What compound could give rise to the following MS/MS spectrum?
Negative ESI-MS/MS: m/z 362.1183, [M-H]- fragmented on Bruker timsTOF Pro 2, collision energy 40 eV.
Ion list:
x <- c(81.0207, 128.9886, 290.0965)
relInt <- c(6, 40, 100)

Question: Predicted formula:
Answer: C17H21N3O4S
Question: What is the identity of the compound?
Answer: 1-ethyl-4-[(4-phenylpiperazin-1-yl)sulfonyl]-1H-pyrrole-2-carboxylic acid
Question: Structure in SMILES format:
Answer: CCn1cc(S(=O)(=O)N2CCN(c3ccccc3)CC2)cc1C(=O)O
